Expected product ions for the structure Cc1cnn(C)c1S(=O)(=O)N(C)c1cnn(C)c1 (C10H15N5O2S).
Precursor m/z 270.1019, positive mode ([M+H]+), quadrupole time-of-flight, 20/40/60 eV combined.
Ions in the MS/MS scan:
{"Mz": [161.0382, 110.0716, 97.0766, 206.1404, 270.1023, 83.0607, 191.1172, 109.0762, 95.0604, 81.0454, 163.0979], "I": [100, 98, 47, 12, 11, 5, 4, 4, 3, 2, 2], "assignment": ["C5H9N2O2S+", "C5H8N3+", "C5H9N2+", "", "C10H16N5O2S+", "C4H7N2+", "", "", "C5H7N2+", "C4H5N2+", ""]}
CCS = 156.0
